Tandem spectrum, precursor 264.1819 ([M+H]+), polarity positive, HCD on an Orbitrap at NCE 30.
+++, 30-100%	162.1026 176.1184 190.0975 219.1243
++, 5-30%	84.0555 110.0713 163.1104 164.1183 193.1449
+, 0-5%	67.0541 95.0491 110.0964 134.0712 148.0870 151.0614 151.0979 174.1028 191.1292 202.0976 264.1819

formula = C13H21N5O
smiles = CCNC(=O)N1CC(c2n[nH]c(C)n2)C(C2CC2)C1
